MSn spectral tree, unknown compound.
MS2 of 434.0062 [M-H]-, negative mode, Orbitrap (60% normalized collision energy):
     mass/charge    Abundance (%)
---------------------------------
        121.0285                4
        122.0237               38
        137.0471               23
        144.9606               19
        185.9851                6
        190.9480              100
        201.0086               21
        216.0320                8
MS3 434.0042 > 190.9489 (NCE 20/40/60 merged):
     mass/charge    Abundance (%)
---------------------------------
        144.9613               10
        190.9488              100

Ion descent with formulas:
C17H18Cl2NO4S2- -(C10H13NO4S)-> C7H5Cl2S-
Q: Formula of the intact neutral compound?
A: C17H19Cl2NO4S2
Q: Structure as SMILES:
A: N(CCSCc1ccc(Cl)cc1Cl)S(=O)(=O)c1ccc(OC)c(OC)c1
Q: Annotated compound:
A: N-{2-[(2,4-dichlorobenzyl)sulfanyl]ethyl}-3,4-dimethoxybenzenesulfonamide
